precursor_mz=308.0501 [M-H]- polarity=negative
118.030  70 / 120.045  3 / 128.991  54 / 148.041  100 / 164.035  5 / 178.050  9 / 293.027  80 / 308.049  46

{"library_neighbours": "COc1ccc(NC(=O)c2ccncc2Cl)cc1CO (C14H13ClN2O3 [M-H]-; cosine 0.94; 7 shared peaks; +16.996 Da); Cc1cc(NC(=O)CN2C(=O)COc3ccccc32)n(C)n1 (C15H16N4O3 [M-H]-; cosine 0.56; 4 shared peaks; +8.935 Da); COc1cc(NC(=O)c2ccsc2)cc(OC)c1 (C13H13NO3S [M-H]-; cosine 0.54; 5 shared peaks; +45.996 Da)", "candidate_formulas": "C8H12F5N3O2S (+1.1 ppm), C15H13ClFNO3 (+1.9 ppm), C13H12FN3O3S (-3.1 ppm), C8H7F4N7O2 (-7.6 ppm); 67 CHNOPSFCl formulas within 10 ppm", "formula": "C15H13ClFNO3", "smiles": "COc1ccc(NC(=O)c2cccc(Cl)c2F)cc1CO", "name": "3-chloro-2-fluoro-N-[3-(hydroxymethyl)-4-methoxyphenyl]benzamide", "instrument": "Bruker timsTOF Pro 2", "collision_energy": "20 eV", "ccs": "173.2"}
